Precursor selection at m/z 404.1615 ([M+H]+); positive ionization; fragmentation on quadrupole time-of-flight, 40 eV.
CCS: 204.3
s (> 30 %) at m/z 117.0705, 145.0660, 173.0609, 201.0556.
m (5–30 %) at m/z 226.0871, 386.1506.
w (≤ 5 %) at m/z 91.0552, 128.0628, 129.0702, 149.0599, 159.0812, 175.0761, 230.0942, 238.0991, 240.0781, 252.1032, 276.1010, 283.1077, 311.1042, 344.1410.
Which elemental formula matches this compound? C23H21N3O4
Which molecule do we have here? N-(1,5-dimethyl-3-oxo-2-phenyl-2,3-dihydro-1H-pyrazol-4-yl)-5,7-dimethyl-4-oxo-4H-chromene-2-carboxamide
Please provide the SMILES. Cc1cc(C)c2c(=O)cc(C(=O)Nc3c(C)n(C)n(-c4ccccc4)c3=O)oc2c1
